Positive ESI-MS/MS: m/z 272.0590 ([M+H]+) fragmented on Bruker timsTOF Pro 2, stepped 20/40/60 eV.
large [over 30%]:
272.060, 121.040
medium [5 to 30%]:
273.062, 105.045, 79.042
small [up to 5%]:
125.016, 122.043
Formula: C14H10ClN3O. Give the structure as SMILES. o1nc(-c2ccncc2)nc1-c1ccc(C)c(Cl)c1. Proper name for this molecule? 4-[5-(3-chloro-4-methylphenyl)-1,2,4-oxadiazol-3-yl]pyridine.
